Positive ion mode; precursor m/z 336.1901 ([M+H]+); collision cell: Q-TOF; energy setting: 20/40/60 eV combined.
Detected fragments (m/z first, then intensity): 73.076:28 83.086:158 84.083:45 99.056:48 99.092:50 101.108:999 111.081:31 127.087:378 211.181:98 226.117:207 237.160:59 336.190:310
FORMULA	C15H24F3N3O2
GROUPS	amide, urea, trifluoromethyl
SMILES	O=C(CC1CCCC1)N1CCCN(C(=O)NCC(F)(F)F)CC1
